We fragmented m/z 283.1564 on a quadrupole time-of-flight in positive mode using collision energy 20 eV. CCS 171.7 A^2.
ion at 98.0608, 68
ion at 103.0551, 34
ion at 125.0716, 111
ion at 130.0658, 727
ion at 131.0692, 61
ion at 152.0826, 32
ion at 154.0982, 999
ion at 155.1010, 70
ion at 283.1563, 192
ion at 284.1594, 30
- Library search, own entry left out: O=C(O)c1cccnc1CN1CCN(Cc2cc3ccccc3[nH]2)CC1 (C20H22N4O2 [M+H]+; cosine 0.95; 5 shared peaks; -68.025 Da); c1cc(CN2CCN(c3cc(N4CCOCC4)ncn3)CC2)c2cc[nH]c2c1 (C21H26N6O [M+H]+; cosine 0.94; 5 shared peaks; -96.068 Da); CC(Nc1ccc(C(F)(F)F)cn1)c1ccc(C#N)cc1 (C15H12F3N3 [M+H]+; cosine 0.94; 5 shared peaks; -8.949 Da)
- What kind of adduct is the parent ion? [M+H]+
- Candidate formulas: C14H23N2O2P (-2.1 ppm), C16H18N4O (+3.8 ppm), C11H18F4N4 (+8.4 ppm), C15H22O5 (+8.5 ppm); 20 CHNOPSFCl formulas within 10 ppm
- Composition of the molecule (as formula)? C16H18N4O
- Any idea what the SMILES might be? C1(c2nc(C)no2)CCN(C(C)c2cccc(C#N)c2)C1
